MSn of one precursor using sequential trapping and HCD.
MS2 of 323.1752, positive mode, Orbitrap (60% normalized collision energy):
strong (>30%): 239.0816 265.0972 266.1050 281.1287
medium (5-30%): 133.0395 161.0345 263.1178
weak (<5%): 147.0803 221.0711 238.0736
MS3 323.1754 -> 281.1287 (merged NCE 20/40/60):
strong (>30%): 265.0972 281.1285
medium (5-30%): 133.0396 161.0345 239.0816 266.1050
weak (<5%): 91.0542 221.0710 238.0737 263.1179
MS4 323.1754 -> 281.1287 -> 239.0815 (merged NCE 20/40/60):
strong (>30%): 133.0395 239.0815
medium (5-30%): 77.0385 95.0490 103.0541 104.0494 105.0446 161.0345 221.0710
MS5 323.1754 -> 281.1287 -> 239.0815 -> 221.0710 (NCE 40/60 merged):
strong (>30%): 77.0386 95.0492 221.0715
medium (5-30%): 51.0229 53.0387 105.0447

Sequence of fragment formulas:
C20H23N2O2+ -(C3H6)-> C17H17N2O2+ -(C3H6)-> C14H11N2O2+ -(H2O)-> C14H9N2O+
- Which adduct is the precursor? [M+H]+
- So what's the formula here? C20H22N2O2
- Identify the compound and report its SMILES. CC(C)c1ccc(-c2nc(=O)n(C(C)C)c3ccc(O)cc23)cc1
